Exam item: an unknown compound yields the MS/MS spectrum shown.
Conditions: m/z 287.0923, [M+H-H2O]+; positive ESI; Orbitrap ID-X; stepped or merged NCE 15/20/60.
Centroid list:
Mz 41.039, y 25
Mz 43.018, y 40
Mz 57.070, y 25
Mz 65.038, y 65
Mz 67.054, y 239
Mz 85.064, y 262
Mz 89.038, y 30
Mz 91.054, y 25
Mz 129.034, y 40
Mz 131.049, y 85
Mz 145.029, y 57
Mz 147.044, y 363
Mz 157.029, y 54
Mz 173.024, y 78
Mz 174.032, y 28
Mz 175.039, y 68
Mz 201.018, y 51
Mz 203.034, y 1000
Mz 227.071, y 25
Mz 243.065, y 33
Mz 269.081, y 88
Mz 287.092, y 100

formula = C16H16O6
np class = Shikimates and Phenylpropanoids; Coumarins
smiles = CC(C)(O)C(O)COc1c2occc2cc2ccc(=O)oc12
name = Heraclenol
